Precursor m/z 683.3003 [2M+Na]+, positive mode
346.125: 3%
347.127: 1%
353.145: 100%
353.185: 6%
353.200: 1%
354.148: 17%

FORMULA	C16H21F3N2O2
INSTRUMENT	Bruker timsTOF Pro 2
COLLISION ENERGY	20/40/60 eV combined
CCS	249.5
